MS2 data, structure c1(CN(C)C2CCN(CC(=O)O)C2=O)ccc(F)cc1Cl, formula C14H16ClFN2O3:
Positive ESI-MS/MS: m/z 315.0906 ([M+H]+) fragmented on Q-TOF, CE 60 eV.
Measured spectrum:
143.0064 100 C7H5ClF+
107.0298 21 C7H4F+
108.0374 14 C7H5F+
116.9908 7
83.0300 4
